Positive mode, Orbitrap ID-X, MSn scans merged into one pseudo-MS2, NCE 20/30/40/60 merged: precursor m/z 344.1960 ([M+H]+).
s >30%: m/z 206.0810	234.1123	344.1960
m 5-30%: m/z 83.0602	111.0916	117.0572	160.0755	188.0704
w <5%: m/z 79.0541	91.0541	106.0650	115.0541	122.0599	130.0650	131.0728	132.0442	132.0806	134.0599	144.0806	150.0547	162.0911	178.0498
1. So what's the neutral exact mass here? 343.1896
2. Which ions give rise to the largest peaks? 234.1123 C13H16NO3+, 206.0810 C11H12NO3+, 188.0704 C11H10NO2+, 160.0755 C10H10NO+, 150.0547 C8H8NO2+, 117.0572 C8H7N+, 111.0916 C6H11N2+, 83.0602 C4H7N2+
3. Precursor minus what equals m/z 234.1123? C6H10N2
4. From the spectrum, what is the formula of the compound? C19H25N3O3
5. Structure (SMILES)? CCOC(=O)C1=C(C)NC2=C(C(=O)CCC2)C1c1cnn(CC)c1C
